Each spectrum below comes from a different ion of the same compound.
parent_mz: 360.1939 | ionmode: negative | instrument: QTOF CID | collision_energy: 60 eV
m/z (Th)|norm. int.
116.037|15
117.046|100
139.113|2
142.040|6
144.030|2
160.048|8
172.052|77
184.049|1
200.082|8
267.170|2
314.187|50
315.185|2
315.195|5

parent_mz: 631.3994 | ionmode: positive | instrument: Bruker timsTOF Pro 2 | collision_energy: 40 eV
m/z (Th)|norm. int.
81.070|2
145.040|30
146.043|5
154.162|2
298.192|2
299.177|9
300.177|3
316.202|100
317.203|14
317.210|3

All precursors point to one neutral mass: 315.1957 from 360.1939 as [M+HCOO]-; 315.1961 from 631.3994 as [2M+H]+.
Which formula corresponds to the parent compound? C18H25N3O2
Main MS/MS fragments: from the [2M+H]+ precursor, 316.202 C18H26N3O2+; 299.177 C18H23N2O2+; 145.040 C8H5N2O+
Structure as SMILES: O=C(NCC(CO)CC1CCCCC1)c1ccc2[nH]cnc2c1
